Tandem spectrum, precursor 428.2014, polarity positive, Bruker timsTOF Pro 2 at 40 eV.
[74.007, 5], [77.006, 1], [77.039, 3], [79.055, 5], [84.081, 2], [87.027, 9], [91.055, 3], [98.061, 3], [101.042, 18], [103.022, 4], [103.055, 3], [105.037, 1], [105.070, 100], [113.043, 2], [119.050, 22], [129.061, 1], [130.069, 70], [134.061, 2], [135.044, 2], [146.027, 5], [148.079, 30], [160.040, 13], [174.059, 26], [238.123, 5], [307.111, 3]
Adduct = [M+H]+
Candidate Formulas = C23H27ClFN5 (+0.5 ppm), C23H29N3O3S (+2.7 ppm), C12H30Cl2F3N9 (-2.8 ppm), C23H29F4NS (-3.7 ppm); 121 CHNOPSFCl formulas within 10 ppm
Formula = C23H29N3O3S
Precursor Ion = C23H30N3O3S+
Fragments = 174.059 C7H12NO2S+; 160.040 C9H6NO2+; 148.079 C6H14NOS+; 130.069 C6H12NS+; 119.050 C8H7O+; 105.070 C8H9+; 101.042 C5H9S+; 87.027 C4H7S+
Smiles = Cc1ccc(CNC(=O)c2cccc(CNC(=O)N3CCS(=O)CC(C)C3)c2)cc1
